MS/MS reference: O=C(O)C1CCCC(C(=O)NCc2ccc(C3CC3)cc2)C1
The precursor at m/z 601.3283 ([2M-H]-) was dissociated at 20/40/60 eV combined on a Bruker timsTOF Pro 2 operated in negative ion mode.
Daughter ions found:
256.172:25,282.150:4,300.162:100
